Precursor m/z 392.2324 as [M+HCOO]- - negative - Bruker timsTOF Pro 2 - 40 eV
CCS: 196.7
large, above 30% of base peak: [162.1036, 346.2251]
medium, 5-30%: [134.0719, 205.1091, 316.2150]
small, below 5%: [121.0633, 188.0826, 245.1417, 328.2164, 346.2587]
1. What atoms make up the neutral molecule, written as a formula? C18H29N5O2
2. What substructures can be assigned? amide; tertiary amine; morpholine
3. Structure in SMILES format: CC(C)(CN1CCOCC1)NC(=O)C1CCc2nnc(C3CC3)n2C1
